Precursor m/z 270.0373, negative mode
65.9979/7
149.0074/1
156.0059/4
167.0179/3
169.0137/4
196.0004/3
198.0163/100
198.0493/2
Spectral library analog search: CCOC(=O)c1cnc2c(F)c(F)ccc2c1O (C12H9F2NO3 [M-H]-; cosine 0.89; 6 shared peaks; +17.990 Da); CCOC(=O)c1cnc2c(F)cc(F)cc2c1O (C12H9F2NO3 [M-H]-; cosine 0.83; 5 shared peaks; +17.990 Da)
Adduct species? [M-H]-
Formula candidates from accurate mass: C15H7F2NO2 (+0.3 ppm), C7H9ClF3N5O (-0.7 ppm), C10H8ClF2N5 (+3.5 ppm), C18H9NS (-3.7 ppm), C12H8F3NO3 (-3.9 ppm); 19 CHNOPSFCl formulas within 5 ppm
What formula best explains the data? C12H8F3NO3
Elucidated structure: CCOC(=O)c1c[nH]c2c(F)c(F)c(F)cc2c1=O
MS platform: Orbitrap ID-X
CE: 60% (normalized)
